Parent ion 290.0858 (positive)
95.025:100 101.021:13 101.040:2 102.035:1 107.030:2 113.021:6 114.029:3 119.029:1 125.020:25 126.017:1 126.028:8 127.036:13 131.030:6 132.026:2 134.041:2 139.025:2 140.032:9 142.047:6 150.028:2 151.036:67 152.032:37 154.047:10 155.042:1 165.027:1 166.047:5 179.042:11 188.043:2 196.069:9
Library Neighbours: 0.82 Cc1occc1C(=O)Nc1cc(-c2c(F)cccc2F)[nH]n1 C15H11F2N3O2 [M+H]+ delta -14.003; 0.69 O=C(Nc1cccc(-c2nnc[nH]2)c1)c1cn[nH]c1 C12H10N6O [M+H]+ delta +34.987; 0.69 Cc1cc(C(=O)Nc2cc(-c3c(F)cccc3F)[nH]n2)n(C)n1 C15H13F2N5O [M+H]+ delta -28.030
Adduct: [M+H]+
Neutral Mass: 289.0775
Candidate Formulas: C13H9F2N5O (+3.5 ppm), C9H17F2NO5S (-3.6 ppm), C10H13F2N5OS (-8.2 ppm); 38 CHNOPSFCl formulas within 10 ppm
Formula: C13H9F2N5O
Precursor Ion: C13H10F2N5O+
Smiles: O=C(Nc1cc(-c2cccc(F)c2F)n[nH]1)c1cc[nH]n1
Instrument: Bruker timsTOF Pro 2
Collision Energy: 60 eV
Ccs: 161.6
